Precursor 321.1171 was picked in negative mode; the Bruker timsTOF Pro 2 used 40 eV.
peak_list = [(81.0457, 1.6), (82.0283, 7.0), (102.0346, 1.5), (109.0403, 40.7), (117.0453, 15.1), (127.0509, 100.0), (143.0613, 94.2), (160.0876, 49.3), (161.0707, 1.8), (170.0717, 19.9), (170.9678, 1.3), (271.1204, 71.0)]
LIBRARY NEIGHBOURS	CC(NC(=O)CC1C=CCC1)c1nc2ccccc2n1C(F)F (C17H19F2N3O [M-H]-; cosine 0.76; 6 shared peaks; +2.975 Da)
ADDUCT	[M-H]-
FORMULA	C15H16F2N4O2
FRAGMENTS	271.1204 C14H15N4O2-; 143.0613 C9H7N2-; 127.0509 C5H7N2O2-
SMILES	O=C(NC(C)c1nc2ccccc2n1C(F)F)C1CCC(=O)N1
NAME	(2R)-N-{1-[1-(difluoromethyl)-1H-1,3-benzodiazol-2-yl]ethyl}-5-oxopyrrolidine-2-carboxamide
